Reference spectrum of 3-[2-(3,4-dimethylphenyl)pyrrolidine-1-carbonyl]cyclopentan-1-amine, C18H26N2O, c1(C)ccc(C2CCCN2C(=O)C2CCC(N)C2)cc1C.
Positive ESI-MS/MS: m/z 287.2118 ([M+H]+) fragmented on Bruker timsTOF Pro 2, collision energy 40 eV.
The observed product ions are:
m/e | norm. int.
67.055 | 0.064
69.070 | 0.057
84.081 | 0.056
105.070 | 0.073
112.076 | 0.236
117.070 | 0.066
119.086 | 0.085
129.070 | 0.058
131.086 | 0.140
144.094 | 0.236
157.101 | 0.032
159.117 | 1.000
176.145 | 0.047
